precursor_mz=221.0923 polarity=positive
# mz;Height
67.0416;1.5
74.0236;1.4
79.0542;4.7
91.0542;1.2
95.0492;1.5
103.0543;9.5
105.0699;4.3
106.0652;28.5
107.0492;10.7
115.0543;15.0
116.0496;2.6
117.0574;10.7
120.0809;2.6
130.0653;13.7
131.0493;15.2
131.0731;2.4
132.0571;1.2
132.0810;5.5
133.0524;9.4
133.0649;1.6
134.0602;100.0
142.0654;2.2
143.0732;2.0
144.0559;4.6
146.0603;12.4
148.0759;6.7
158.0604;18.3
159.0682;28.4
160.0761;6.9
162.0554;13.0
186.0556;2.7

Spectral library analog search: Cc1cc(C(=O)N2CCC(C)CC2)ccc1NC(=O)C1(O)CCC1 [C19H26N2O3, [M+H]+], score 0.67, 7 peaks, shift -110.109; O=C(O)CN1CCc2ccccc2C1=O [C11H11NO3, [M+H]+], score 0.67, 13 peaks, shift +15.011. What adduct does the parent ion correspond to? [M+H]+. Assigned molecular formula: C11H12N2O3. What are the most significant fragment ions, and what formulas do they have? 159.0682 C10H9NO+, 134.0602 C8H8NO+, 106.0652 C7H8N+. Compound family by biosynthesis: Amino acids and Peptides / Small peptides. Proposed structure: NC(Cc1c[nH]c2ccc(O)cc12)C(=O)O. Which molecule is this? 5-hydroxy-L-tryptophan. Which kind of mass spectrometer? Orbitrap ID-X. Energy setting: 60% (normalized).
